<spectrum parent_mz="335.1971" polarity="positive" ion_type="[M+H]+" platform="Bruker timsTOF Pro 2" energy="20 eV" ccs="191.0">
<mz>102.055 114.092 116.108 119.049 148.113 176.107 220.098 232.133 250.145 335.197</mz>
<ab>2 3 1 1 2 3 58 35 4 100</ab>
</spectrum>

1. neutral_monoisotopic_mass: 334.1893
2. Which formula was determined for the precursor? C18H27N2O4+
3. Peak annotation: 232.133 C14H18NO2+, 220.098 C12H14NO3+, 176.107 C11H14NO+, 114.092 C6H12NO+
4. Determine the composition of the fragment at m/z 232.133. C14H18NO2+
5. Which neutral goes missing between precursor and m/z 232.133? C4H9NO2
6. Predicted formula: C18H26N2O4
7. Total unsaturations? 7
8. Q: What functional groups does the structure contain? carboxylic acid, amide, tertiary amine, benzene ring, morpholine
9. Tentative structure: CC1CN(Cc2ccc(C(=O)N(C)C(C)C(=O)O)cc2)CC(C)O1
